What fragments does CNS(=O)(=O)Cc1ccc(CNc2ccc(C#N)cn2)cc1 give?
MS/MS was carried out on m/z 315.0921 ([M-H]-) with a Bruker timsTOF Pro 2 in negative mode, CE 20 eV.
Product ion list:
**above 30% of base peak** 315.0924 [C15H15N4O2S-] 220.0884 [C14H10N3-] 93.9974 [CH4NO2S-] 118.0412 [C6H4N3-]
**5-30%** 132.0829 92.9896 [CH3NO2S-] 196.0433 [C9H10NO2S-]
**below 5%** 64.9701 [HO2S-] 251.1301 222.1025 [C14H12N3-]
Collision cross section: 177.9
